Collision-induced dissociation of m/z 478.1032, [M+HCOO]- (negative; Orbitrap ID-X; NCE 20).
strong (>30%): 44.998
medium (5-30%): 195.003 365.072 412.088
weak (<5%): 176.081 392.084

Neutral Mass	433.1054
Candidate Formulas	C16H21F2N5O3S2 (-0.9 ppm), C12H25Cl2N7O4S (-3.7 ppm), C21H18ClF6N (+4.2 ppm); 125 CHNOPSFCl formulas within 5 ppm
Formula	C16H21F2N5O3S2
Smiles	Cc1nc(CCNC(=O)C2CCCN2S(=O)(=O)c2cnn(C(F)F)c2C)cs1
Name	1-{[1-(DIFLUOROMETHYL)-5-METHYL-1H-PYRAZOL-4-YL]SULFONYL}-N-[2-(2-METHYL-1,3-THIAZOL-4-YL)ETHYL]PROLINAMIDE
